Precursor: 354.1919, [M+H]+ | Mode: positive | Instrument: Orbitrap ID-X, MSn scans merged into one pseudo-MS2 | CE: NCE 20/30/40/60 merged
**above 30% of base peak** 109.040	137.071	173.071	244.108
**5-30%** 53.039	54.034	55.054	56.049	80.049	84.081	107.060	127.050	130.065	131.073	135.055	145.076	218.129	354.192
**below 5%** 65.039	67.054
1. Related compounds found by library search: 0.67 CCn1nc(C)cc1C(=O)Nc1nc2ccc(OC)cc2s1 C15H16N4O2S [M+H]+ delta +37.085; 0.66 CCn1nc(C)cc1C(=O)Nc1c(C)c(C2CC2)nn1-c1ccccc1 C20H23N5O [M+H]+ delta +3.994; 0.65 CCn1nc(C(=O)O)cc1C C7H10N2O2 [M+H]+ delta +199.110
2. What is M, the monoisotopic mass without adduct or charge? 353.1852
3. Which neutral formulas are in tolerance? C11H24F5N5O2 (-1.1 ppm), C19H23N5O2 (-1.6 ppm), C18H27NO6 (+2.2 ppm); 18 CHNOPSFCl formulas within 5 ppm
4. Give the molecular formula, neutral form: C19H23N5O2
5. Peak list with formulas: 173.071 C10H9N2O+, 137.071 C7H9N2O+, 109.040 C5H5N2O+
6. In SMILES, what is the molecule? CCn1nc(C)cc1C(=O)N1CCC(n2c(=O)[nH]c3ccccc32)CC1
